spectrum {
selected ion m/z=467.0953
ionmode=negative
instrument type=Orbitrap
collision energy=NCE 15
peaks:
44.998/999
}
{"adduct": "[M+HCOO]-", "formula": "C19H22N2O5S2", "fragments": "44.998 CHO2-", "class": "Piperidines / Piperidinecarboxylic acids and derivatives", "smiles": "COC(=O)c1scc(-c2ccc(C)cc2)c1S(=O)(=O)N1CCC(C(N)=O)CC1", "name": "methyl 3-[(4-carbamoylpiperidin-1-yl)sulfonyl]-4-(4-methylphenyl)thiophene-2-carboxylate"}
